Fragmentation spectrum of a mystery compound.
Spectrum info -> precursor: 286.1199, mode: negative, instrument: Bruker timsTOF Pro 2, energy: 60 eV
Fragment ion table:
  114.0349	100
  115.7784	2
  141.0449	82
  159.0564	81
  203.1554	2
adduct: [M-H]-
neutral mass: 287.1270
precursor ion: C15H16N3O3-
fragments: 159.0564 C9H7N2O-, 141.0449 C9H5N2-, 114.0349 C8H4N-
formula: C15H17N3O3
rdbe: 9
groups: amide, methoxy, benzene ring, indole, pyrrolidine
smiles: COC1CC(C(N)=O)N(C(=O)c2ccc3cc[nH]c3c2)C1
